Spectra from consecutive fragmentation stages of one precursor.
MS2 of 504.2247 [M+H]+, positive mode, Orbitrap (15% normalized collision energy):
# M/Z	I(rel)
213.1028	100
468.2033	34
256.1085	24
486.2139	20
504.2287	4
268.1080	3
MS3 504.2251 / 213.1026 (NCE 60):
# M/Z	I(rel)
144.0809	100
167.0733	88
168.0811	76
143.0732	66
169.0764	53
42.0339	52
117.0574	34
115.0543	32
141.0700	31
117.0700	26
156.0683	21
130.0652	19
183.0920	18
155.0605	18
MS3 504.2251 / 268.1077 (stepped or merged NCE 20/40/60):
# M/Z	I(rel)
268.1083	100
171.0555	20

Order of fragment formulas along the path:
C27H30N5O5+, minus C14H17N3O4 gives C13H13N2O+
C27H30N5O5+, minus C12H16N2O3 gives C15H14N3O2+
Q: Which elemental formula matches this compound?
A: C27H29N5O5
Q: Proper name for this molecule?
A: Scequinadoline I
Q: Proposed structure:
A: n12c(nc3ccccc3c1=O)C(O)(C(C)C)NC(=O)C2CC1(O)c2ccccc2N2C(=O)C(C)(C)NC21
Q: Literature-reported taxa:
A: Pseudallescheria boydii
